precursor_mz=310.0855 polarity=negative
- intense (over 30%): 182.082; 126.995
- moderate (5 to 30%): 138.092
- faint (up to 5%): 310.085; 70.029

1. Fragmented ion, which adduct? [M-H]-
2. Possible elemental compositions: C15H18ClNO4 (+1.1 ppm), C13H14F5NO2 (-5.4 ppm), C8H12F3N7O3 (-8.3 ppm); 51 CHNOPSFCl formulas within 10 ppm
3. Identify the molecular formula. C15H18ClNO4
4. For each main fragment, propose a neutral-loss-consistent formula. 182.082 C9H12NO3-, 138.092 C8H12NO-, 126.995 C6H4ClO-
5. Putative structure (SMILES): CC1(C(=O)O)CCN(C(=O)CCOc2ccccc2Cl)C1
6. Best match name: 1-[3-(2-chlorophenoxy)propanoyl]-3-methylpyrrolidine-3-carboxylic acid
7. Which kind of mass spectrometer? Bruker timsTOF Pro 2
8. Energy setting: 20/40/60 eV combined
9. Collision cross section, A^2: 172.3
